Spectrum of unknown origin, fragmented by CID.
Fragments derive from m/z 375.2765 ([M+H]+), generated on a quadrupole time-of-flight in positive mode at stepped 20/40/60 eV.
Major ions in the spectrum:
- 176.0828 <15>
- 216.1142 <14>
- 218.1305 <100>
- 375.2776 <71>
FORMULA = C21H34N4O2
SMILES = CCCC1(COC)CCCN1C(=O)NCc1cc(C)nc(N2CCCC2)c1
